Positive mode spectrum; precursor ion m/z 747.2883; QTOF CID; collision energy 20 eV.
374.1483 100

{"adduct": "[2M+H]+", "formula": "C20H18F3N3O"}
